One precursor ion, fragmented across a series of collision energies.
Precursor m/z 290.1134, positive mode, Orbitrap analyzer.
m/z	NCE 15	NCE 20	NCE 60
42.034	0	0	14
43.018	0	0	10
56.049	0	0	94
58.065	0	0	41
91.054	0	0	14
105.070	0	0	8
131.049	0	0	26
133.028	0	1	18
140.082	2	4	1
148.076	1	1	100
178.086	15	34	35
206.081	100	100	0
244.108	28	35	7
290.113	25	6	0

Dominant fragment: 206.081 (C11H12NO3+) at low energy, 148.076 (C9H10NO+) at high energy.
Q: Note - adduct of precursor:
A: [M+H]+
Q: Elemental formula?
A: C14H15N3O4
Q: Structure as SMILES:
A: Cc1nc(CN2CCOc3ccccc3C2C(=O)O)no1
